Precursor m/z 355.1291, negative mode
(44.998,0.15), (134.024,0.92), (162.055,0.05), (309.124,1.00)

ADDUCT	[M+HCOO]-
FORMULA	C18H18N2O3
FRAGMENTS	309.124 C18H17N2O3-; 162.055 C9H8NO2-; 134.024 C7H4NO2-
NEUTRAL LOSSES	CH2O2 (formic acid from the adduct) to 309.124
GROUPS	amide; benzene ring
SMILES	Cc1cc(C)cc(NC(=O)CCn2c(=O)oc3ccccc32)c1
INSTRUMENT	Orbitrap ID-X
COLLISION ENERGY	NCE 20
